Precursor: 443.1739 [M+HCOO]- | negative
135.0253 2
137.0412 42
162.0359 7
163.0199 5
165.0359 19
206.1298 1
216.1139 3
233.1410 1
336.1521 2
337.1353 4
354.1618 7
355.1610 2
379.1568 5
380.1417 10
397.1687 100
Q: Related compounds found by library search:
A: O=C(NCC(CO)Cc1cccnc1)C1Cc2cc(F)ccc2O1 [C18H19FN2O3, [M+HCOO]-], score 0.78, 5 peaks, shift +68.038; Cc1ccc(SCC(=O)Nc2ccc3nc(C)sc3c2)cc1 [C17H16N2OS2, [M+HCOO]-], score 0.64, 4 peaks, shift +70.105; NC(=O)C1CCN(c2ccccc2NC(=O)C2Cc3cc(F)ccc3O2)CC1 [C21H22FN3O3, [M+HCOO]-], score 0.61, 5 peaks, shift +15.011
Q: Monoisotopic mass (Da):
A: 398.1754
Q: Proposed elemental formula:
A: C21H23FN4O3
Q: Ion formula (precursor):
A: C22H24FN4O5-
Q: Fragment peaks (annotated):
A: 397.1687 C21H22FN4O3-; 380.1417 C21H19FN3O3-; 165.0359 C9H6FO2-; 162.0359 C9H5FNO-; 137.0412 C8H6FO-
Q: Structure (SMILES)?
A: c1ccnc(N2CCC(C(N)=O)CC2)c1CNC(=O)C1Cc2cc(F)ccc2O1
Q: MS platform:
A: Bruker timsTOF Pro 2
Q: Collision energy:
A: 40 eV
Q: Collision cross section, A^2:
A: 204.9
